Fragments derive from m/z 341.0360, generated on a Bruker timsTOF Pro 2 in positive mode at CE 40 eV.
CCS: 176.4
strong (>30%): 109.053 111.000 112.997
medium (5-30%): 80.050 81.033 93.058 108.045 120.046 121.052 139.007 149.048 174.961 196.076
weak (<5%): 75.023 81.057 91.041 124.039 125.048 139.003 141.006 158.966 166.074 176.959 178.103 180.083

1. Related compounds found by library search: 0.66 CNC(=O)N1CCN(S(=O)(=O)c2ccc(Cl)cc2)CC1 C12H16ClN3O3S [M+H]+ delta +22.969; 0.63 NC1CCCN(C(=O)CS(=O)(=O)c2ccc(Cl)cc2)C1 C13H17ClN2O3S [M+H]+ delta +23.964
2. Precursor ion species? [M+H]+
3. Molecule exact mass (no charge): 340.0285
4. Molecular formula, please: C14H13ClN2O4S
5. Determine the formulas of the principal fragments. 174.961 C6H4ClO2S+, 120.046 C7H6NO+, 111.000 C6H4Cl+, 108.045 C6H6NO+, 93.058 C6H7N+
6. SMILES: NC(=O)COc1cccc(NS(=O)(=O)c2ccc(Cl)cc2)c1
7. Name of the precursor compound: 2-[3-(4-chlorobenzenesulfonamido)phenoxy]acetamide
